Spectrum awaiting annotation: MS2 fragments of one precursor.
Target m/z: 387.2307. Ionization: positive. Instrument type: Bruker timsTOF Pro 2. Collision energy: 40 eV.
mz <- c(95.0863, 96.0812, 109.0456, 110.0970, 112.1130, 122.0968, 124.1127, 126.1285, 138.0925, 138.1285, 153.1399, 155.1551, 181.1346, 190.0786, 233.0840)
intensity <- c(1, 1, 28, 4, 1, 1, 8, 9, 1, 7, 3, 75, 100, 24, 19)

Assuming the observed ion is [M+H]+, M is 387.2307 - 1.0073 = 386.2234 Da.
Exam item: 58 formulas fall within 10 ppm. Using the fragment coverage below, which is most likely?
C20H27FN6O +1.0 ppm, 93%
C17H28F2N6O2 -2.0 ppm, 85%
C18H32FN4O2P -3.3 ppm, 85%
C19H32ClFN4O -3.7 ppm, 85%
C19H31FN2O5 +4.5 ppm, 92%
The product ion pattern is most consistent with C20H27FN6O (mass error +1.0 ppm, RDBE 10).
Peak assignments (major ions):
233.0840 C11H10FN4O+, loss of C9H18N2
190.0786 C10H9FN3+, loss of C10H19N3O
181.1346 C10H17N2O+, loss of C10H11FN4
155.1551 C9H19N2+, loss of C11H9FN4O
109.0456 C7H6F+, loss of C13H22N6O; fluorobenzyl
For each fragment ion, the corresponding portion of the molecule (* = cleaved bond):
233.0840 *C(=O)NCc1ncn(Cc2cccc(F)c2)n1
190.0786 *Cc1ncn(Cc2cccc(F)c2)n1
181.1346 *C(=O)N1CCC2(CCCN(C)C2)C1
155.1551 *N1CCC2(CCCN(C)C2)C1
This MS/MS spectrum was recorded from CN1CCCC2(CCN(C(=O)NCc3ncn(Cc4cccc(F)c4)n3)C2)C1, which has the formula C20H27FN6O.
